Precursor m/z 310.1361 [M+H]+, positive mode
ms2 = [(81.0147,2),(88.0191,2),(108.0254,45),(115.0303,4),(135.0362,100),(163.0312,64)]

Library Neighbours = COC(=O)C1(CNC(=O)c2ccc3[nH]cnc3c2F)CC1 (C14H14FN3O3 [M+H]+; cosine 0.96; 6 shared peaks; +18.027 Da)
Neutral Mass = 309.1277
Formula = C18H16FN3O
Precursor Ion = C18H17FN3O+
Groups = amide, benzene ring, pyrrolidine, imidazole, aryl fluoride
Smiles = n1c[nH]c2ccc(F)c(C(=O)N3CCC(c4ccccc4)C3)c12
Instrument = Bruker timsTOF Pro 2
Collision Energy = 60 eV
Ccs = 171.3
